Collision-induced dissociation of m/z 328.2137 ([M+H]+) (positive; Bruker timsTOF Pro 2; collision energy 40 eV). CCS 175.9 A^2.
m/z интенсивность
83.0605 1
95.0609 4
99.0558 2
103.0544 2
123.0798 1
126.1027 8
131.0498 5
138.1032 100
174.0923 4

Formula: C18H25N5O
Fragments: 174.0923 C11H12NO+; 138.1032 C7H12N3+; 131.0498 C9H7O+; 126.1027 C6H12N3+; 95.0609 C5H7N2+
Rdbe: 9
Smiles: CN(C)c1ncc(CN2CCNC(=O)CC2c2ccccc2)n1C
Name: 1-{[2-(dimethylamino)-1-methyl-1H-imidazol-5-yl]methyl}-7-phenyl-1,4-diazepan-5-one
